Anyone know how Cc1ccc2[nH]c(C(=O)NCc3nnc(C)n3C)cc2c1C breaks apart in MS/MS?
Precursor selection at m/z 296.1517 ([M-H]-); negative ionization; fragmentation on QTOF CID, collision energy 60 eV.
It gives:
m/z 109.0528; 3 / 129.0581; 21 / 142.0662; 36 / 143.0736; 45 / 144.0815; 100
CCS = 178.8
